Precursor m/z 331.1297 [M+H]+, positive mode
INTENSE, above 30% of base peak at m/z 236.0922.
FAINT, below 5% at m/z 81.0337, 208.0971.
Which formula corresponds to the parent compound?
C17H18N2O5
Note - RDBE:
10
Structural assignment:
C1CC(C(=O)O)CN(C(=O)c2ccc(Cn3ccccc3=O)o2)C1
Identified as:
1-{5-[(2-oxo-1,2-dihydropyridin-1-yl)methyl]furan-2-carbonyl}piperidine-3-carboxylic acid
Instrument:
Bruker timsTOF Pro 2
Collision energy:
20 eV
Collision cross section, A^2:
171.0
